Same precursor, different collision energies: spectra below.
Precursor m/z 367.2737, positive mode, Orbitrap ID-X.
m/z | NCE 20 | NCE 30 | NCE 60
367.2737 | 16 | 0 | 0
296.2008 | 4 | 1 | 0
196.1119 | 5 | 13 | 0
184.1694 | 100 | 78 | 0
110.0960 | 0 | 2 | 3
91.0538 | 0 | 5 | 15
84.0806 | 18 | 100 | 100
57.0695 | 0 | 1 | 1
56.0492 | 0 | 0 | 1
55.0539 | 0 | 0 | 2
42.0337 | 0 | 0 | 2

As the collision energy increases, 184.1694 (C11H22NO+) gives way to 84.0806 (C5H10N+) as the dominant ion.
Adduct	[M+H]+
Fragments	196.1119 C14H14N+, 184.1694 C11H22NO+, 91.0538 C7H7+, 84.0806 C5H10N+
Formula	C24H34N2O
Name	bepridil
Smiles	CC(C)COCC(CN(Cc1ccccc1)c1ccccc1)N1CCCC1
